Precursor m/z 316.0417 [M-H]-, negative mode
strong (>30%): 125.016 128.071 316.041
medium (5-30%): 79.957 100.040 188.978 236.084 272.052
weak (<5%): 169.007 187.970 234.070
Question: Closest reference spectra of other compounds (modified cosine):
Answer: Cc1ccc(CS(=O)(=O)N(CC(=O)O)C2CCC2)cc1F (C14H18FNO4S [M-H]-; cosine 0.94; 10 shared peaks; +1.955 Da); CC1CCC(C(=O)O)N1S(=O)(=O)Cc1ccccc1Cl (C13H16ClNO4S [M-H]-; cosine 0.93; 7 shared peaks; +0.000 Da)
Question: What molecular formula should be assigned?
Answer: C13H16ClNO4S
Question: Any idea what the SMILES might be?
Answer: O=C(O)CN(C1CCC1)S(=O)(=O)Cc1ccccc1Cl
Question: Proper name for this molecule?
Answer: 2-[N-cyclobutyl(2-chlorophenyl)methanesulfonamido]acetic acid
Question: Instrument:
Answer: Bruker timsTOF Pro 2
Question: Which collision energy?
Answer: 20/40/60 eV combined
Question: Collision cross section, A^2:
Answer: 243.5
